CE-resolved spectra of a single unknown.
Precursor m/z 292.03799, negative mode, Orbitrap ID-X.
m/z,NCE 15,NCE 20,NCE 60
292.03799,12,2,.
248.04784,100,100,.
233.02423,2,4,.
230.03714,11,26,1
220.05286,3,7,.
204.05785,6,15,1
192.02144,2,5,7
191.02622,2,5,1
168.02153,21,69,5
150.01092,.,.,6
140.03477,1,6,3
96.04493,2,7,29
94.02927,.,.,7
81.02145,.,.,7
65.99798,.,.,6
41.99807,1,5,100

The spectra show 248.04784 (C13H11ClNO2-) as the strongest signal at low energy, with 41.99807 (CNO-) taking its place at high energy.
Adduct	[M-H]-
Formula	C14H12ClNO4
Smiles	Cc1cc(Cl)ccc1C(=O)NCc1ccc(C(=O)O)o1
Name	5-{[(4-chloro-2-methylphenyl)formamido]methyl}furan-2-carboxylic acid
